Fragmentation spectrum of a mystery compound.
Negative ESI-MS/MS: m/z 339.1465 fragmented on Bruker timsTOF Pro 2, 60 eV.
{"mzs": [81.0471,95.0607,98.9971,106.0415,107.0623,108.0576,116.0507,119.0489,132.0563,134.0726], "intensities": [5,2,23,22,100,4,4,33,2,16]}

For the [M-H]- case the neutral comes to 339.1465 + 1.0073 = 340.1538 Da.
Formula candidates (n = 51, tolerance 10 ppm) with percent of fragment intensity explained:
C18H20N4O3 +0.7 ppm, 100%
C16H22F2N4S +1.3 ppm, 100%
C15H21FN4O4 -2.7 ppm, 100%
C16H25N2O4P -4.2 ppm, 100%
C17H25ClN2O3 -4.7 ppm, 100%
Coverage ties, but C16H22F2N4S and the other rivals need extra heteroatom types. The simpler C18H20N4O3 is right (+0.7 ppm; RDBE 11).
Fragment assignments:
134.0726 C7H8N3-, loss of C11H11NO3
116.0507 C8H6N-, loss of C10H13N3O3
108.0576 C5H6N3-, loss of C13H13NO3
107.0623 C6H7N2-, loss of C12H12N2O3
106.0415 C5H4N3-, loss of C13H15NO3
81.0471 C4H5N2-, loss of C14H14N2O3
Bond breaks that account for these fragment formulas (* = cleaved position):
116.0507 *c1c[nH]c2ccccc12
Result: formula C18H20N4O3, SMILES c12ccccc1[nH]cc2CC(NC(=O)c1cc(C)nn1C)C(=O)OC
